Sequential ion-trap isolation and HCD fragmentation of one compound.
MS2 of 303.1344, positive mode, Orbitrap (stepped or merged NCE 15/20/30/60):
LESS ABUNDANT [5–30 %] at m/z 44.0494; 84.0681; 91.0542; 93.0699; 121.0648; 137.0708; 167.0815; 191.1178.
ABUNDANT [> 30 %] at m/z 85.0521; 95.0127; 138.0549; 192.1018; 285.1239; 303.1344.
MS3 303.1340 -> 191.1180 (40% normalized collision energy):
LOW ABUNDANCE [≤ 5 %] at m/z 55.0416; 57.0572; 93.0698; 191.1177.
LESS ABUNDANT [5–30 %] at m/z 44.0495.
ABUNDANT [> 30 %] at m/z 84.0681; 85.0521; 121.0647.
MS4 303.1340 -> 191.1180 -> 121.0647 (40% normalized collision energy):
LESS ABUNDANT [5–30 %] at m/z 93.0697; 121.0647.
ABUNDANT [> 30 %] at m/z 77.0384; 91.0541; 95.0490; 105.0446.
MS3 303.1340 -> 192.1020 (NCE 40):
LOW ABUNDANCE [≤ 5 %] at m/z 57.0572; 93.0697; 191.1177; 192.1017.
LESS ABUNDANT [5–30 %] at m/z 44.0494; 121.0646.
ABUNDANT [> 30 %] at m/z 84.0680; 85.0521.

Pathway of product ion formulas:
C16H19N2O4+ -(C5H4O3)-> C11H15N2O+ -(C3H6N2)-> C8H9O+
C16H19N2O4+ -(C5H5NO2)-> C11H14NO2+
- Which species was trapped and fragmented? [M+H]+
- Chemical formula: C16H18N2O4
- Compound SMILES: Cc1ccc(OCC(=O)NCCNC(=O)c2ccco2)cc1
